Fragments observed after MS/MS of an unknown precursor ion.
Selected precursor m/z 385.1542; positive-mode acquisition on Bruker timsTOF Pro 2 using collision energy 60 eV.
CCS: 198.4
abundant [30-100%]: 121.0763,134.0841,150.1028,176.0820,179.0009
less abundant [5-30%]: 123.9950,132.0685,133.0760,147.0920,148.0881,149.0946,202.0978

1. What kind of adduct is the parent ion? [M+H]+
2. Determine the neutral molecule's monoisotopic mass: 384.1465
3. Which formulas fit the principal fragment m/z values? 179.0009 C8H4ClN2O+, 176.0820 C9H10N3O+, 150.1028 C8H12N3+, 134.0841 C8H10N2+, 121.0763 C7H9N2+
4. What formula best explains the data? C19H21ClN6O
5. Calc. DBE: 12
6. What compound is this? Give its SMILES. CN1CCN(c2cc(CNC(=O)c3n[nH]c4ccc(Cl)cc34)ccn2)CC1
7. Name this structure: 5-chloro-N-{[2-(4-methylpiperazin-1-yl)pyridin-4-yl]methyl}-1H-indazole-3-carboxamide
